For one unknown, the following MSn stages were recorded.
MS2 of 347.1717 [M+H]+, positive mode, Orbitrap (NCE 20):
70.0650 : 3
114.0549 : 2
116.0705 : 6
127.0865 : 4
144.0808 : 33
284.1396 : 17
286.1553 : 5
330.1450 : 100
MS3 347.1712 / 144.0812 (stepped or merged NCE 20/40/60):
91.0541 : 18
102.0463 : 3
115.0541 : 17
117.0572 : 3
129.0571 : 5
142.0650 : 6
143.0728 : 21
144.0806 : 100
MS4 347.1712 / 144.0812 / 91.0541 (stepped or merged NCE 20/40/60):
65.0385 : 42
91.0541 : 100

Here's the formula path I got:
C17H23N4O4+, minus C7H13N3O4 gives C10H10N+, minus C3H3N gives C7H7+
Formula: C17H22N4O4
Class: Organic acids and derivatives > Carboxylic acids and derivatives > Amino acids, peptides, and analogues
Smiles: Cc1cccc2c1ccn2CC(=O)NC(CCCNC(N)=O)C(=O)O
